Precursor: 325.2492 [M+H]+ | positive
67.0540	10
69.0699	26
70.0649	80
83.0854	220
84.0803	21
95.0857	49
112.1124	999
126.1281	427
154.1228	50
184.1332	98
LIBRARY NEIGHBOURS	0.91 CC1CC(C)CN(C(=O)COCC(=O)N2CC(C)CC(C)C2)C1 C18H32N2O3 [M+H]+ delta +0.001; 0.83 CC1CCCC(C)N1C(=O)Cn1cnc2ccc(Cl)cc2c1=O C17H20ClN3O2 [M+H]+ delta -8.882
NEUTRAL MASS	324.2413
FORMULA	C18H32N2O3
GROUPS	amide
SMILES	CC1CCCN(C(=O)COCC(=O)N2CCCC(C)CC2)CC1
NAME	1-(4-methylazepan-1-yl)-2-[2-(4-methylazepan-1-yl)-2-oxoethoxy]ethan-1-one
INSTRUMENT	Bruker timsTOF Pro 2
COLLISION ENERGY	60 eV
CCS	185.2
